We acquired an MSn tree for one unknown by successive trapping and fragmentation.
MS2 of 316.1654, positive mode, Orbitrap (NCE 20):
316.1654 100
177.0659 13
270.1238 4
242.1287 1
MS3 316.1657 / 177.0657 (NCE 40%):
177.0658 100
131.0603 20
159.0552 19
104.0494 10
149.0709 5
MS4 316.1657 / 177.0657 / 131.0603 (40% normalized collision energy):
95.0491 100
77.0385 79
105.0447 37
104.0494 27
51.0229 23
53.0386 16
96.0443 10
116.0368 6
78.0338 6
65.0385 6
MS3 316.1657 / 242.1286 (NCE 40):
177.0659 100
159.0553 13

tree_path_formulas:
C17H22N3O3+, minus C3H6O2 gives C14H16N3O+
- Which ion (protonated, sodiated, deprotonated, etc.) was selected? [M+H]+
- MolecularFormula: C17H21N3O3
- Annotated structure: CCOC(=O)C1CCN(C(=O)c2cn3cc(C)ccc3n2)CC1
